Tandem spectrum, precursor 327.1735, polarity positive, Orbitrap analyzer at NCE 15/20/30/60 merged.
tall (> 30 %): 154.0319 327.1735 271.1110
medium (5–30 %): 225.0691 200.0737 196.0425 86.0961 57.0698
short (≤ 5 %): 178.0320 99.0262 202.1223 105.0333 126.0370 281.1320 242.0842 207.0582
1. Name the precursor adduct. [M+H]+
2. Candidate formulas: C16H26N2O3S (-0.6 ppm), C17H19FN6 (+2.1 ppm), C9H26N8OS2 (-2.7 ppm), C9H23FN8O2S (+4.1 ppm); 21 CHNOPSFCl formulas within 5 ppm
3. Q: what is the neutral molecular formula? C16H26N2O3S
4. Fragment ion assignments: 271.1110 C12H19N2O3S+; 225.0691 C10H13N2O2S+; 200.0737 C9H14NO2S+; 196.0425 C9H10NO2S+; 154.0319 C7H8NOS+
5. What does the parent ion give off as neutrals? C4H8 (butene) to 271.1110
6. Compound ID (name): ethyl 2-[(N-tert-butyl-beta-alanyl)amino]-5-ethylthiophene-3-carboxylate
7. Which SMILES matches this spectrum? CCOC(=O)c1cc(CC)sc1NC(=O)CCNC(C)(C)C
